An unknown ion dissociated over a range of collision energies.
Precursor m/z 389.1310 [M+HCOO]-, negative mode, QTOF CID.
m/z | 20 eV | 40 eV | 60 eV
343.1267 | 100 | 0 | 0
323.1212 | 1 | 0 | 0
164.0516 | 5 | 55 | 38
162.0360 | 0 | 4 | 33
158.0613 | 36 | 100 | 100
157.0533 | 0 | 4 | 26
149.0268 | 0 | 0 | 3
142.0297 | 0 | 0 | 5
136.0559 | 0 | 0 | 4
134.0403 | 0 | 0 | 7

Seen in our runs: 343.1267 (C19H17F2N2O2-) tops the low-energy scan, 158.0613 (C10H8NO-) tops the high-energy scan.
Q: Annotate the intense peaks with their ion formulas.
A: 343.1267 C19H17F2N2O2-, 164.0516 C9H7FNO-, 162.0360 C9H5FNO-, 158.0613 C10H8NO-, 157.0533 C10H7NO-
Q: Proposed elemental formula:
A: C19H18F2N2O2
Q: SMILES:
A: CC(NC(=O)CCc1ccc(F)cc1F)c1ccc2c(c1)CC(=O)N2
